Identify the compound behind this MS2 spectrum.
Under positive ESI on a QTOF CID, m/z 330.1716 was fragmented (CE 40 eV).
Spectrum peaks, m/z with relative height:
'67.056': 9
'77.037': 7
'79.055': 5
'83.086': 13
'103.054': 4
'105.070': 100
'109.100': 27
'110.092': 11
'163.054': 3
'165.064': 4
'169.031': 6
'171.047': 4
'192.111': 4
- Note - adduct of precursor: [M+H]+
- MolecularFormula: C16H27NO4S
- Identity: N-(1,4-dihydroxy-5,5-dimethylhexan-2-yl)-2,5-dimethylbenzene-1-sulfonamide
- Top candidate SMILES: Cc1ccc(C)c(S(=O)(=O)NC(CO)CC(O)C(C)(C)C)c1
